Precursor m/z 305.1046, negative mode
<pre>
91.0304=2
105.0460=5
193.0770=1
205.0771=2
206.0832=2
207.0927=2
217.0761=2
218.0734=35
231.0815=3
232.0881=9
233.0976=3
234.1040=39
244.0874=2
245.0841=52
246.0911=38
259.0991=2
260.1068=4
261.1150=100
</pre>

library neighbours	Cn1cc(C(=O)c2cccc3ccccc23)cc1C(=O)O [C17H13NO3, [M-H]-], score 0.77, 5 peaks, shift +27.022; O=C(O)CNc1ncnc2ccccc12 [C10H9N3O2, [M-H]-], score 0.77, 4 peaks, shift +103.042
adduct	[M-H]-
formula	C17H14N4O2
neutral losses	CO2 (carbon dioxide) to 261.1150
groups	carboxylic acid, benzene ring, pyrazole, pyrimidine
smiles	Cn1cc(C=Cc2nc(-c3ccccc3)ncc2C(=O)O)cn1
instrument	Bruker timsTOF Pro 2
collision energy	20/40/60 eV combined
ccs	183.0
